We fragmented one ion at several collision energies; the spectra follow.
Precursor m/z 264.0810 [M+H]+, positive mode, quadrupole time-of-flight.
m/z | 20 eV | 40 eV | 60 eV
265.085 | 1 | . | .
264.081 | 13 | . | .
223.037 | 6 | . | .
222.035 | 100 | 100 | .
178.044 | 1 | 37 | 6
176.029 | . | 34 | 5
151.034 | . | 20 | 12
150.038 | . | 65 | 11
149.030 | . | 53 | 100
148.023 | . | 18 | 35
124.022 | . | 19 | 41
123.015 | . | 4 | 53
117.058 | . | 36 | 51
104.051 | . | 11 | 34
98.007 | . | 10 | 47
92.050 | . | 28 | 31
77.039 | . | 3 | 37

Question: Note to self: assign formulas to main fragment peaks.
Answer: 222.035 C9H8N3O2S+; 178.044 C8H8N3S+; 176.029 C8H6N3S+; 117.058 C8H7N+; 104.051 C7H6N+; 92.050 C6H6N+
Question: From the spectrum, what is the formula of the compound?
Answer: C12H13N3O2S
Question: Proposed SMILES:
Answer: CC(C)n1nccc1C=Cc1ncc(C(=O)O)s1
